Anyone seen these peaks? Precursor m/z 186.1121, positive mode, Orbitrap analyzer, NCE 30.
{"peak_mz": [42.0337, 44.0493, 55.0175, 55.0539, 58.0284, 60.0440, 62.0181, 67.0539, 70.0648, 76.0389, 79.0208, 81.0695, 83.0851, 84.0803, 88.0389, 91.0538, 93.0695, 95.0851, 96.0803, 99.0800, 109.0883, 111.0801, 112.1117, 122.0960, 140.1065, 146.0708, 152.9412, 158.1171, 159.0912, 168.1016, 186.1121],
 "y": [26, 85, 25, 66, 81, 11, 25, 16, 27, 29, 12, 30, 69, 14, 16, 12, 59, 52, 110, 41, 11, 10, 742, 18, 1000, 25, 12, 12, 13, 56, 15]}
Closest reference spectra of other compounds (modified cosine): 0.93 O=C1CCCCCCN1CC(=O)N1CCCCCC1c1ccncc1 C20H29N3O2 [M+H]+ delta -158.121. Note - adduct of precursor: [M+H]+. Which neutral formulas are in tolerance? C9H15NO3 (-2.0 ppm). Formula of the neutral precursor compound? C9H15NO3. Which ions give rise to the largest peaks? 140.1065 C8H14NO+; 112.1117 C7H14N+; 96.0803 C6H10N+; 58.0284 C2H4NO+; 44.0493 C2H6N+.
